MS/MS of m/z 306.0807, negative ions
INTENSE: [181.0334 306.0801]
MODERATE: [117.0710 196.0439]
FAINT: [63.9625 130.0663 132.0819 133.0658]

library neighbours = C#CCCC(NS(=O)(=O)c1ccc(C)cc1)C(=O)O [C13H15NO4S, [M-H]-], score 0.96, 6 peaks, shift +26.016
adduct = [M-H]-
candidate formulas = C15H17NO4S (+0.5 ppm), C12H18FNO5S (-3.2 ppm), C16H10FN5O (+3.4 ppm); 46 CHNOPSFCl formulas within 10 ppm
formula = C15H17NO4S
fragments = 196.0439 C9H10NO2S-; 181.0334 C9H9O2S-; 117.0710 C9H9-
name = (2S)-2-(2,3-dihydro-1H-indene-5-sulfonamido)hex-5-ynoic acid
smiles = C#CCCC(NS(=O)(=O)c1ccc2c(c1)CCC2)C(=O)O
instrument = Bruker timsTOF Pro 2
collision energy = stepped 20/40/60 eV
ccs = 173.7
